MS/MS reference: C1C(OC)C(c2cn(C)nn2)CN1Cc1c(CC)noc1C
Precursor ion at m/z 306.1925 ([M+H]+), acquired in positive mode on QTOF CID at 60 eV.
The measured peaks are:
#MZ,Abund
68.050,179
79.042,225
80.050,662
82.066,327
94.066,622
96.045,684
107.061,852
108.068,999
CCS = 173.2
